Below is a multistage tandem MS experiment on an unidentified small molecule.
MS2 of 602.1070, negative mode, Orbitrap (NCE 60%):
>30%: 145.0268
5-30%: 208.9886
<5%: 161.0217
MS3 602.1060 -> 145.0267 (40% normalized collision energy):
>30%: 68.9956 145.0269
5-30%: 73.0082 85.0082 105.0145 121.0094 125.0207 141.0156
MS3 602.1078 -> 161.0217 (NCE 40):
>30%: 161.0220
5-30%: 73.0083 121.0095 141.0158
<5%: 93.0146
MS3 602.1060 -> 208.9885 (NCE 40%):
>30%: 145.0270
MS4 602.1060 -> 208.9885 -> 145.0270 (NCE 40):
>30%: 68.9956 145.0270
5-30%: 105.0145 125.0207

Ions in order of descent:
C27H22F6NO6S- -(C20H18F3NO6S)-> C7H4F3-
C27H22F6NO6S- -(C20H18F3NO5S)-> C7H4F3O-
C27H22F6NO6S- -(C20H18F3NO4)-> C7H4F3O2S- -(O2S)-> C7H4F3-
Adduct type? [M-H]-. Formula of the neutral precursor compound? C27H23F6NO6S. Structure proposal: CC(C)(CC1CN(S(=O)(=O)c2cccc(C(F)(F)F)c2)c2cc(-c3cc(F)cc(OC(F)F)c3)ccc2O1)C(=O)O. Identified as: Cintirorgon.
